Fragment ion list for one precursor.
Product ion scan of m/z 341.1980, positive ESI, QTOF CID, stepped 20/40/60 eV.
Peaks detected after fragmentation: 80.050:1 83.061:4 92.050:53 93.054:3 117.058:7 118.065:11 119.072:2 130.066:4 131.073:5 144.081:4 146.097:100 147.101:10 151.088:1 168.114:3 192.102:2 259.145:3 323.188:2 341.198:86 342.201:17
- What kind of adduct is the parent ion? [M+H]+
- Which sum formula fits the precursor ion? C19H25N4O2+
- Calculated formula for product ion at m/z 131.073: C9H9N+
- Single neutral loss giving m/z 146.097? C9H13N3O2
- Molecular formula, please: C19H24N4O2
- Hydrogen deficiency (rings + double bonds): 10
- Structural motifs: amide; alcohol; pyridine; pyrazole
- Canonical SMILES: Cc1cnn(C2C(O)CC2NC(=O)C2(c3cccnc3)CCCC2)c1
